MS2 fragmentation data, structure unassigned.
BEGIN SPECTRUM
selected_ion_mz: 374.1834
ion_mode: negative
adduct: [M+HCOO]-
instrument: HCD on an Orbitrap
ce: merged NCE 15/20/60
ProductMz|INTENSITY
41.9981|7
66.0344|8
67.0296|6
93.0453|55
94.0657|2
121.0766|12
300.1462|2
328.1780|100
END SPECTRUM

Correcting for [M+HCOO]-, the parent compound comes out at 374.1834 - 44.9982 = 329.1852 Da.
Elemental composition C17H23N5O2 (+0.1 ppm, RDBE 9), picked from 14 formulas within 5 ppm.
Identify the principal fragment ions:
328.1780 C17H22N5O2-, loss of formic acid from the adduct (CH2O2)
121.0766 C7H9N2-, loss of C11H15N3O4
93.0453 C5H5N2-, loss of C13H19N3O4
67.0296 C3H3N2-, loss of C15H21N3O4
66.0344 C4H4N-, loss of C14H20N4O4
41.9981 CNO-, loss of C17H24N4O3; cyanate
Verdict: O=C(NC1CC(Cn2cccn2)CC1O)c1[nH]ncc1C1CCC1 (formula C17H23N5O2).
